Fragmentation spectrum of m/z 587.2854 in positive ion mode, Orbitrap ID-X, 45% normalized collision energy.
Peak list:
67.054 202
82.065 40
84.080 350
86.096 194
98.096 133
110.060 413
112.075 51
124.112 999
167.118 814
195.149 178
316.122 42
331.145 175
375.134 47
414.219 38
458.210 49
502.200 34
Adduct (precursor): [M+H]+
Possible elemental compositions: C18H36F6N10O5 (+1.2 ppm), C33H38N4O6 (-1.7 ppm), C23H39ClF4N8O3 (+2.0 ppm), C30H47FO6S2 (-2.9 ppm), C23H47ClF3N2O7P (+3.4 ppm); 230 CHNOPSFCl formulas within 5 ppm
Elemental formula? C33H38N4O6
What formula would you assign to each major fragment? 331.145 C21H19N2O2+, 195.149 C11H19N2O+, 167.118 C9H15N2O+, 124.112 C8H14N+, 110.060 C6H8NO+, 86.096 C5H12N+, 84.080 C5H10N+, 67.054 C5H7+
Class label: Alkaloids and derivatives > Camptothecins
Identify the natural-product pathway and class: Alkaloids / Tryptophan alkaloids
Name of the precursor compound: irinotecan
Propose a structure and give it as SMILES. C1CCN(C2CCN(C(=O)Oc3ccc4nc5c(c(CC)c4c3)Cn3c-5cc4c(c3=O)COC(=O)C4(O)CC)CC2)CC1
Documented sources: Taiwanofungus camphoratus, Glycyrrhiza glabra
